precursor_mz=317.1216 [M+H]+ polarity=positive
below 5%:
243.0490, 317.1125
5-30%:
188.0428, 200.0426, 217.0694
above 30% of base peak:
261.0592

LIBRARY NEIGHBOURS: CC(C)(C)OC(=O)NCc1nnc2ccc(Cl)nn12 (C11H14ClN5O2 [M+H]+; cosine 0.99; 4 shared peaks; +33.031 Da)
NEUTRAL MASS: 316.1147
FORMULA: C13H15F3N4O2
NEUTRAL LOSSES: C4H8 (butene) to 261.0592, C5H8O2 (a Boc group, as isobutene + CO2) to 217.0694
GROUPS: carbamate, pyridine, trifluoromethyl
NAME: tert-butyl n-{[7-(trifluoromethyl)-[1,2,4]triazolo[4,3-a]pyridin-3-yl]methyl}carbamate
SMILES: CC(C)(C)OC(=O)NCc1nnc2cc(C(F)(F)F)ccn12
INSTRUMENT: Orbitrap ID-X
COLLISION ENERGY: 30% (normalized)
